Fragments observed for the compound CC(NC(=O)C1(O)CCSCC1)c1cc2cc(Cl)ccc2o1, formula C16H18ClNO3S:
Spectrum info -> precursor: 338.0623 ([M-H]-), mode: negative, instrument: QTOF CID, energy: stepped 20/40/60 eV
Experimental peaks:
115.0217 / 75 [C5H7OS-]
150.9958 / 521 [C8H4ClO-]
153.0114 / 105 [C8H6ClO-]
179.0270 / 65 [C10H8ClO-]
194.0383 / 293 [C10H9ClNO-]
222.0323 / 74 [C11H9ClNO2-]
338.0628 / 1000 [C16H17ClNO3S-]
Collision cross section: 182.8
